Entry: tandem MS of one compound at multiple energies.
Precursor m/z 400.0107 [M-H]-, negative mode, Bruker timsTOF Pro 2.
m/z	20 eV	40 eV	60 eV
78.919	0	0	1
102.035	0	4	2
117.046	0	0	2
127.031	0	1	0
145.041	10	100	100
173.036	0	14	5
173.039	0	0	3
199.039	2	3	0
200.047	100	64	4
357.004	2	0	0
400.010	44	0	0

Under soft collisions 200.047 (C10H6N3O2-) leads; under hard collisions 145.041 (C8H5N2O-) leads.
{"formula": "C18H13BrFN3O2", "smiles": "O=C(NC1CC1c1ccc(Br)c(F)c1)c1n[nH]c(=O)c2ccccc12", "name": "N-[(1R,2S)-2-(4-bromo-3-fluorophenyl)cyclopropyl]-4-oxo-3,4-dihydrophthalazine-1-carboxamide"}
